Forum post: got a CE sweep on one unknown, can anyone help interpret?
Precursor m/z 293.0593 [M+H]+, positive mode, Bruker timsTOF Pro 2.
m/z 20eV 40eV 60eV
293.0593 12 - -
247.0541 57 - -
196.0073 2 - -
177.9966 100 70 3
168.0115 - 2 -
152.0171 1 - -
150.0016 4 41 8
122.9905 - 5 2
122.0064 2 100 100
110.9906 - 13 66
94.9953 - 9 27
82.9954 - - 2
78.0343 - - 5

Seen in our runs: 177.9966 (C8H4NO2S+) tops the low-energy scan, 122.0064 (C6H4NS+) tops the high-energy scan.
Q: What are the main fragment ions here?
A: 247.0541 C12H11N2O2S+, 177.9966 C8H4NO2S+, 150.0016 C7H4NOS+, 122.0064 C6H4NS+
Q: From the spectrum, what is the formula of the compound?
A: C13H12N2O4S
Q: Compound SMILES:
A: OC(=O)C1CCCN1C(=O)c1ncoc1-c1cccs1
